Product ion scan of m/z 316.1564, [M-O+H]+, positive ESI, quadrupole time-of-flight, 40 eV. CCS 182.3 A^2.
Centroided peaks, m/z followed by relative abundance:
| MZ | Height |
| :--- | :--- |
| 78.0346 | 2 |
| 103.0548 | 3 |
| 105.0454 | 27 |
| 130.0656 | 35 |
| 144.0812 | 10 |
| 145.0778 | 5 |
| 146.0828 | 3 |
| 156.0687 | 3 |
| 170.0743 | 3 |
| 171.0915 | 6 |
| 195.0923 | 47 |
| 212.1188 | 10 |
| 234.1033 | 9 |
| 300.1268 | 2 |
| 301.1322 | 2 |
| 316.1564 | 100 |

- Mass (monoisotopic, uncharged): 331.1445
- Formula, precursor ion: C16H19FN5O+
- MS2 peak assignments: 195.0923 C10H12FN2O+; 171.0915 C11H11N2+
- Annotation, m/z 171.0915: C11H11N2+
- For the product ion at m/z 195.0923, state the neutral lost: C6H7N3
- Composition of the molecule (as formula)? C16H18FN5O2
- double_bond_equivalents: 10
- Moieties: amide, pyridine, piperidine, pyrazole, aryl fluoride
- Report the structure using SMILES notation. CC(=O)Nc1c[nH]nc1C1CCCN(C(=O)c2cncc(F)c2)C1
- Name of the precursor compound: N-{3-[1-(5-fluoropyridine-3-carbonyl)piperidin-3-yl]-1H-pyrazol-4-yl}acetamide
